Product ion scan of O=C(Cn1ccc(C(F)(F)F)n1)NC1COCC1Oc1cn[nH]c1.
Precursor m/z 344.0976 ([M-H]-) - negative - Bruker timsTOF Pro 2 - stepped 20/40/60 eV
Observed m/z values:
> (344.0985, 1.000) C13H13F3N5O3-
> (314.0887, 0.057) C12H11F3N5O2-
> (260.0649, 0.038) C10H9F3N3O2-
> (234.0492, 0.028) C8H7F3N3O2-
> (194.0575, 0.266) C8H8N3O3-
> (192.0392, 0.113) C6H5F3N3O-
> (175.0127, 0.142) C6H2F3N2O-
> (168.0775, 0.040) C7H10N3O2-
> (151.0506, 0.041) C7H7N2O2-
> (149.0329, 0.022) C5H4F3N2-
> (139.0511, 0.026) C6H7N2O2-
> (135.0178, 0.204) C4H2F3N2-
> (129.0269, 0.225) C5H3F2N2-
> (109.0405, 0.023) C5H5N2O-
> (82.0170, 0.127)
CCS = 172.0
